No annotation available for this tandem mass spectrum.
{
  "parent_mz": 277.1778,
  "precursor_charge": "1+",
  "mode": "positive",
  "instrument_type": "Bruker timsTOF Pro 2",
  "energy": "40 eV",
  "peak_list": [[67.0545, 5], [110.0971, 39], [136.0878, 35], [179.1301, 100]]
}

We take [M+H]+, so the intact neutral weighs 277.1778 - 1.0073 = 276.1705 Da.
The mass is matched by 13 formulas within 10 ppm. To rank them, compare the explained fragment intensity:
C10H21FN6O2 -1.7 ppm, 100%
C13H20N6O +2.4 ppm, 100%
C11H25N4O2P -3.6 ppm, 100%
C12H25ClN4O -4.2 ppm, 81%
C13H28N2S2 +4.1 ppm, 25%
Result: C13H20N6O (+2.4 ppm, RDBE 7). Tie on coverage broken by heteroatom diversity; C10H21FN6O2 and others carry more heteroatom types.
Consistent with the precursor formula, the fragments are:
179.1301 C9H15N4+, loss of C4H6N2O
136.0878 C7H10N3+, loss of C6H11N3O
110.0971 C7H12N+, loss of C6H9N5O
67.0545 C5H7+, loss of C8H14N6O
Product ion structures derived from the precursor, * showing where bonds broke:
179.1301 *CN1CCCC(Cn2cncn2)C1
110.0971 *CC1CCCN(C*)C1
Result: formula C13H20N6O, SMILES CCc1noc(CN2CCCC(Cn3cncn3)C2)n1
